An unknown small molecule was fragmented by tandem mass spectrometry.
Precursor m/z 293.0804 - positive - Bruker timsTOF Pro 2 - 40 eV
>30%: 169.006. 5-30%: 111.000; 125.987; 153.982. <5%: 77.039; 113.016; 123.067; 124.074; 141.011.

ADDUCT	[M+H]+
NEUTRAL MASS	292.0727
PRECURSOR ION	C13H14ClN4O2+
FRAGMENTS	169.006 C8H6ClO2+, 123.067 C5H7N4+, 111.000 C6H4Cl+
DIAGNOSTIC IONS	77.039 = phenyl
FORMULA	C13H13ClN4O2
RDBE	9
GROUPS	amide; methoxy; benzene ring; aryl chloride
SMILES	c1(Cl)ccc(OC)c(C(=O)N2CCn3cnnc3C2)c1
